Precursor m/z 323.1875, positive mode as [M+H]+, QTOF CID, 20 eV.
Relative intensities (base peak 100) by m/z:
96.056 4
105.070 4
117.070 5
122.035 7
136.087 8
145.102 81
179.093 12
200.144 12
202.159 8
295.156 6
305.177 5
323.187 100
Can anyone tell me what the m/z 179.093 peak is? C8H11N4O+. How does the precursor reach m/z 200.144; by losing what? C5H5N3O. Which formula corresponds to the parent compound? C19H22N4O. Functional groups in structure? amide, aniline nitrogen, benzene ring. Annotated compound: 3-amino-N-cyclopropyl-N-[3-(2-methylphenyl)cyclobutyl]pyrazine-2-carboxamide. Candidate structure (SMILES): Cc1ccccc1C1CC(N(C(=O)c2nccnc2N)C2CC2)C1.
